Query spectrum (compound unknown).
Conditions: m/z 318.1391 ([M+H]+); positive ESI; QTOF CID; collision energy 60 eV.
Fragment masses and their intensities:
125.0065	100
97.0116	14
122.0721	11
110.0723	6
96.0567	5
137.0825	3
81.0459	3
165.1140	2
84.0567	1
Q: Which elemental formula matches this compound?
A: C15H19N5OS
Q: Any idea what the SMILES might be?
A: Cc1ccc(C(=O)N2CC(N3CCn4c(C)nnc4C3)C2)s1
